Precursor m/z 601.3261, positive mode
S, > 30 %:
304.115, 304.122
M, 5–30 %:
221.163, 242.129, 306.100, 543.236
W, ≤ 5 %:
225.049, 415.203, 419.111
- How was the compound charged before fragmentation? [2M+Na]+
- Elemental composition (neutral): C17H23NO3
- Candidate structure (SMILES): OC(=O)C(Cc1ccccc1)C(C)NC(=O)C1CCCC1
- Instrument: Bruker timsTOF Pro 2
- Which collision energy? 40 eV
- CCS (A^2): 286.5
